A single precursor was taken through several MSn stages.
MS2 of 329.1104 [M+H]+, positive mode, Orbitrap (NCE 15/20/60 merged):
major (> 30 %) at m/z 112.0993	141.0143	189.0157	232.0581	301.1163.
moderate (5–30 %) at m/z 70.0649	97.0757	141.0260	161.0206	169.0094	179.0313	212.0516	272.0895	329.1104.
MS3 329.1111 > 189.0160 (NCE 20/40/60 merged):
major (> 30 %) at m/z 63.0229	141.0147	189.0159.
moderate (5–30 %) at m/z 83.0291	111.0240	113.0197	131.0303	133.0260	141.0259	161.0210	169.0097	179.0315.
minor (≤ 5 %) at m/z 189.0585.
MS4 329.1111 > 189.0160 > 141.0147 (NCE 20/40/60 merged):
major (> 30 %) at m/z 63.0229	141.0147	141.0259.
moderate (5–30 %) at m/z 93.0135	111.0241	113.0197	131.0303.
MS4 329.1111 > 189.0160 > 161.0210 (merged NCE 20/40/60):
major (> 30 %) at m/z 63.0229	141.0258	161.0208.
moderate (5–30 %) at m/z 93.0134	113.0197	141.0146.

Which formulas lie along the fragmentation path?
C15H16F3N2O3+ -(C7H12N2O)-> C8H4F3O2+ -(CHFO)-> C7H3F2O+
C15H16F3N2O3+ -(C7H12N2O)-> C8H4F3O2+ -(CO)-> C7H4F3O+
1. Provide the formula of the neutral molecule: C15H15F3N2O3
2. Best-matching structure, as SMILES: O=C(c1cc(O)ccc1C(F)(F)F)N1CCN(C2CC2)C(=O)C1
